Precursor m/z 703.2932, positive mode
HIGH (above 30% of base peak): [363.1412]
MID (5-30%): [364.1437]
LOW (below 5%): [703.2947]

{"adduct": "[2M+Na]+", "formula": "C16H19F3N4O", "instrument": "Bruker timsTOF Pro 2", "collision_energy": "20 eV", "ccs": "255.9"}
